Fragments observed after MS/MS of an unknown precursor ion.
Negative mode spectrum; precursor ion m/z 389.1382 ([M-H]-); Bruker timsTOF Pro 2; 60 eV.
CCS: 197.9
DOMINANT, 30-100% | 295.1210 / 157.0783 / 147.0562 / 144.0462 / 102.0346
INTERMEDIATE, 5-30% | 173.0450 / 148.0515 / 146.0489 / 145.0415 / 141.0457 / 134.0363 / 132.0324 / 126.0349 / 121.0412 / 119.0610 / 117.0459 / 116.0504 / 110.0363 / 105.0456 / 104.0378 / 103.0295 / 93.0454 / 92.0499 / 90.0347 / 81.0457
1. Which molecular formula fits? C20H18N6O3
2. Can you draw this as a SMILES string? Cc1c(C(=O)N2CCOC(c3cccc(C#N)c3)C2)cnn1-c1ccc(=O)[nH]n1
